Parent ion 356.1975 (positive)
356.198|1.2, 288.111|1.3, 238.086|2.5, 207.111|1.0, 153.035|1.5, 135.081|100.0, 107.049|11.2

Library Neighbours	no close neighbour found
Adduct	[M+H]+
Neutral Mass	355.1896
Formula	C20H25N3O3
Fragments	135.081 C9H11O+, 107.049 C7H7O+
Diagnostic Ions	107.049 = hydroxybenzyl
Groups	amide; tertiary amine; benzene ring
Smiles	CCOc1ccc(CN(C)CC(=O)Nc2ccc(NC(C)=O)cc2)cc1
Instrument	Bruker timsTOF Pro 2
Collision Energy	20 eV
Ccs	193.2
